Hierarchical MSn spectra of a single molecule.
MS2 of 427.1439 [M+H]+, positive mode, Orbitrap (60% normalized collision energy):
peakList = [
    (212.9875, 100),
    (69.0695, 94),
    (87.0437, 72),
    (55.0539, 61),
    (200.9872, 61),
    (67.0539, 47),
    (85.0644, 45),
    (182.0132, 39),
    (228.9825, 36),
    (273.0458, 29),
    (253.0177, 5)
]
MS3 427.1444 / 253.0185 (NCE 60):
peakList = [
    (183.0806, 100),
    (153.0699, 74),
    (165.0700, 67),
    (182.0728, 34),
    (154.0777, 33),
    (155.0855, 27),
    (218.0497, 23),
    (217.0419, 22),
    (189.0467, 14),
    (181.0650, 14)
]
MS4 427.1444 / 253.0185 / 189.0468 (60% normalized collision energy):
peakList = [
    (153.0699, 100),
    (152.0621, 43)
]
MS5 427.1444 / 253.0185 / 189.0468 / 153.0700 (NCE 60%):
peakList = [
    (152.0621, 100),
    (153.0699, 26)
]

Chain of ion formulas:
C22H29Cl2O4+, minus C9H18O3 gives C13H11Cl2O+
formula: C22H28Cl2O4
smiles: CCCCC1(C2CCCC2)Cc2cc(OCCCC(=O)O)c(Cl)c(Cl)c2C1=O
name: DCPIB
